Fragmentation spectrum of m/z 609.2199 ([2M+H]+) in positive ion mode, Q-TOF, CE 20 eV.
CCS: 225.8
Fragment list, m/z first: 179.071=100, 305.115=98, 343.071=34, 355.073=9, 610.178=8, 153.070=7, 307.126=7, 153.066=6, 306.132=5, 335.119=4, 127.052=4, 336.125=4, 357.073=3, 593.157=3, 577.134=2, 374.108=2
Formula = C15H16N2O5
Name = 2-(4-{1-[(5-methyl-1,3-oxazol-4-yl)formamido]ethyl}phenoxy)acetic acid
Smiles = Cc1ocnc1C(=O)NC(C)c1ccc(OCC(=O)O)cc1
